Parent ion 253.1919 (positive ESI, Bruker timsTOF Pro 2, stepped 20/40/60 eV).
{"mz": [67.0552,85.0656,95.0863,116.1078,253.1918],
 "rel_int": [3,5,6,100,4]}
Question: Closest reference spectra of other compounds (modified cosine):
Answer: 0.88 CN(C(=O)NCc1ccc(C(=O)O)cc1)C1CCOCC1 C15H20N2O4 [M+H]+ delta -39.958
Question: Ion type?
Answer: [M+H]+
Question: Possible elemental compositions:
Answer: C7H24N8S (+0.6 ppm), C14H24N2O2 (+3.4 ppm), C9H25ClN6 (+6.7 ppm); 5 CHNOPSFCl formulas within 10 ppm
Question: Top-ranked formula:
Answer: C14H24N2O2
Question: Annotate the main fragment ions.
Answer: 116.1078 C6H14NO+, 95.0863 C7H11+, 85.0656 C5H9O+
Question: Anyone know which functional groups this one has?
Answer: urea
Question: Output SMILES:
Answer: CN(C(=O)NC12CCC(CC1)C2)C1CCOCC1
Question: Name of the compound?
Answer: 3-{bicyclo[2.2.1]heptan-1-yl}-1-methyl-1-(oxan-4-yl)urea
